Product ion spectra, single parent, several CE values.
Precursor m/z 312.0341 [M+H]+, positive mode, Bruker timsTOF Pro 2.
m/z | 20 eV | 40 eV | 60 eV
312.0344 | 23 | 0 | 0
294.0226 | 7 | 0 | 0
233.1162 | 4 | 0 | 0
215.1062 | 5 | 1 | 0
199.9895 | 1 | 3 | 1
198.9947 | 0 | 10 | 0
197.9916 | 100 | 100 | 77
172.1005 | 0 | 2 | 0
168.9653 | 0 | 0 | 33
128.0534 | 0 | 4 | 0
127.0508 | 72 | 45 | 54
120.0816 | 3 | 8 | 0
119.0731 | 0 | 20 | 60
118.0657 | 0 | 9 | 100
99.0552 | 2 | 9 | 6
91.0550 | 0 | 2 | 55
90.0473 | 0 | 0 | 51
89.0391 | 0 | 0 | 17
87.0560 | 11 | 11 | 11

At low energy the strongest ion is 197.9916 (C8H9BrN+), but at high energy 118.0657 (C8H8N+) outgrows it.
fragments	197.9916 C8H9BrN+; 168.9653 C7H6Br+; 127.0508 C5H7N2O2+; 119.0731 C8H9N+; 118.0657 C8H8N+; 91.0550 C7H7+; 90.0473 C7H6+; 89.0391 C7H5+
formula	C12H14BrN3O2
smiles	Cc1cc(NCC(=O)N2CCNC2=O)ccc1Br
